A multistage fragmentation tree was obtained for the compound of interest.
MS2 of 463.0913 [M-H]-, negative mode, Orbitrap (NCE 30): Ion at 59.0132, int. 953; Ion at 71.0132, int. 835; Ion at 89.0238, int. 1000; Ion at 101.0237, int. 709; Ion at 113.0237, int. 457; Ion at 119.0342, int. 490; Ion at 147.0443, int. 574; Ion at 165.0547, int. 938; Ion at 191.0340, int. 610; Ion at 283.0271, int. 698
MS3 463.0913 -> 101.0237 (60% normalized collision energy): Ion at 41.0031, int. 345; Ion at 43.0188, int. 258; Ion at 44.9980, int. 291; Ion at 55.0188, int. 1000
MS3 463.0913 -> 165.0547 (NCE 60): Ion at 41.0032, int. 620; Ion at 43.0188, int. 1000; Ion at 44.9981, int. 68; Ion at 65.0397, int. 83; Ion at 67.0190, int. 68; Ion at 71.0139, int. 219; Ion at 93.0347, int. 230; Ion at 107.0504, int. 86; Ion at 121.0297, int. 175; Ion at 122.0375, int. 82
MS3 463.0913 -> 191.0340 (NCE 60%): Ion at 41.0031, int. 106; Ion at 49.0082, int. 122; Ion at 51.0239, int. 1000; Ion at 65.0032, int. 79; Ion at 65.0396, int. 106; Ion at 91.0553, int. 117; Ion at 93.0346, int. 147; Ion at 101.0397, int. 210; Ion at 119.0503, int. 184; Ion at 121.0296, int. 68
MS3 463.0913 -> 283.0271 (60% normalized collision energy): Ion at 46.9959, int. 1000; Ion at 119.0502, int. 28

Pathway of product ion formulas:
C18H23O12S- -(C14H18O9S)-> C4H5O3-
C18H23O12S- -(C9H14O9S)-> C9H9O3-
C18H23O12S- -(C8H16O8S)-> C10H7O4-
C18H23O12S- -(C6H12O6)-> C12H11O6S-
FORMULA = C18H24O12S
CLASS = Lipids and lipid-like molecules > Prenol lipids
NP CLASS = Terpenoids / Monoterpenoids
SMILES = CSC(=O)OCC1=CC(O)C2C(C(=O)O)=COC(OC3OC(CO)C(O)C(O)C3O)C12
NAME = paederosidic acid
